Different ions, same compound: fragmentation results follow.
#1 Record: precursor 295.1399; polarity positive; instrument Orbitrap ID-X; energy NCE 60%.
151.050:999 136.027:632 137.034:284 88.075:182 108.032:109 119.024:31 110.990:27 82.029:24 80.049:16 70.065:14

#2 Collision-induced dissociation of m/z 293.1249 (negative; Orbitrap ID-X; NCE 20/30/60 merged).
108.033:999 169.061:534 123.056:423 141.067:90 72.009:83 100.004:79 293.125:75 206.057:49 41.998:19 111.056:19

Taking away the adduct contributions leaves 294.1326 from 295.1399 as [M+H]+, 294.1322 from 293.1249 as [M-H]-.
1. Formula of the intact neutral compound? C13H18N4O4
2. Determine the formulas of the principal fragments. from the [M-H]- precursor, 206.057 C9H8N3O3-, 169.061 C7H9N2O3-, 141.067 C6H9N2O2-, 123.056 C6H7N2O-, 108.033 C5H4N2O-
3. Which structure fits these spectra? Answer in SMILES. COc1ccc(NC(=O)NCC(=O)N2CCOCC2)cn1
